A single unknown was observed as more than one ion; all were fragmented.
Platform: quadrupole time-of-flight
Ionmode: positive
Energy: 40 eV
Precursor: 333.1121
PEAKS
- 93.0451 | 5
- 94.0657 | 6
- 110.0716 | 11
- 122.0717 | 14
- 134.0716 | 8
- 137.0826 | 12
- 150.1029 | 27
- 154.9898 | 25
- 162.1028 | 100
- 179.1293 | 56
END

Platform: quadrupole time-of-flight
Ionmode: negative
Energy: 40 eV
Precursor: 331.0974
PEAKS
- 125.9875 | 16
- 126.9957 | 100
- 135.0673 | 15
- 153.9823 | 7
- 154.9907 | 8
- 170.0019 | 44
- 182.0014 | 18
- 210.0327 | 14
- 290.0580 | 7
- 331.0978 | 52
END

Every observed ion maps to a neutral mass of 332.1048 from 333.1121 as [M+H]+, 332.1047 from 331.0974 as [M-H]-.
{"formula": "C16H17ClN4O2", "fragments": "from the [M-H]- precursor, 182.0014 C8H5ClNO2-, 170.0019 C7H5ClNO2-, 154.9907 C7H4ClO2-, 135.0673 C6H7N4-, 126.9957 C6H4ClO-", "smiles": "O=C(NCc1nnc(C2CC2)n1C1CC1)c1cc(Cl)ccc1O", "name": "5-chloro-N-[(4,5-dicyclopropyl-4H-1,2,4-triazol-3-yl)methyl]-2-hydroxybenzamide"}
